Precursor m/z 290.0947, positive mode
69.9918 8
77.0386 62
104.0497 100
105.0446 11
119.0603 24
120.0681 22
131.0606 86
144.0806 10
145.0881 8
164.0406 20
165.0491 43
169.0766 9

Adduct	[M+H-NH3]+
Candidate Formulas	C12H20FN2O4P (-1.6 ppm), C14H18N4O2S (-3.5 ppm), C11H20Cl2N6 (+4.3 ppm); 45 CHNOPSFCl formulas within 10 ppm
Formula	C14H18N4O2S
Fragments	165.0491 C8H9N2S+; 164.0406 C8H8N2S+; 131.0606 C8H7N2+; 119.0603 C7H7N2+; 104.0497 C7H6N+
Rdbe	8
Smiles	C(N)(=O)NC(=O)C(Sc1nc(C)cc(C)c1C#N)C(C)C
Instrument	Bruker timsTOF Pro 2
Collision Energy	60 eV
Ccs	163.6
